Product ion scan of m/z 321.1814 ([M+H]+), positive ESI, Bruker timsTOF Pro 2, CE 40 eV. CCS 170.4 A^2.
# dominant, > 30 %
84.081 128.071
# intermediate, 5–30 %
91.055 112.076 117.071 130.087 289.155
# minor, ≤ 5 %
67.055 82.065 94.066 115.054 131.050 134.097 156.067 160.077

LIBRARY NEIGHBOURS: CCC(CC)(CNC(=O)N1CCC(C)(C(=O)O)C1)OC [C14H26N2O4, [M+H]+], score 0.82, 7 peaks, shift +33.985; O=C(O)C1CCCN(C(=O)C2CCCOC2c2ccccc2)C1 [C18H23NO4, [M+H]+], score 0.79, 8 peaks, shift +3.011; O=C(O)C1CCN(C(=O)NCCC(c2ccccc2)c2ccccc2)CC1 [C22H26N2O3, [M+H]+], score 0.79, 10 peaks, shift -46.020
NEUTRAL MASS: 320.1736
FORMULA: C17H24N2O4
PRECURSOR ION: C17H25N2O4+
GROUPS: carboxylic acid; methoxy; urea; benzene ring; piperidine
NAME: (3R)-1-[(1-methoxy-3-phenylpropan-2-yl)carbamoyl]piperidine-3-carboxylic acid
SMILES: COCC(Cc1ccccc1)NC(=O)N1CCCC(C(=O)O)C1
